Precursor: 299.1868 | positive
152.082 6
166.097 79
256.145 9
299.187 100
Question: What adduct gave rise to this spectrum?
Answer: [M+H]+
Question: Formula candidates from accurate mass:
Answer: C17H22N4O (+0.5 ppm), C13H27FO6 (+1.2 ppm), C17H30S2 (+2.1 ppm), C9H26N6O3S (+2.7 ppm), C12H22F4N4 (+4.9 ppm); 7 CHNOPSFCl formulas within 5 ppm
Question: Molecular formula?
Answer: C17H22N4O
Question: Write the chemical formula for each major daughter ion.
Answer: 256.145 C15H18N3O+, 166.097 C8H12N3O+, 152.082 C7H10N3O+
Question: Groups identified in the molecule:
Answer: amide, tertiary amine, benzene ring, piperazine, pyrazole
Question: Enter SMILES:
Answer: Cc1cc(C(=O)N2CCN(C)C(Cc3ccccc3)C2)n[nH]1
Question: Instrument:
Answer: Orbitrap ID-X
Question: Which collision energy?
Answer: 20% (normalized)
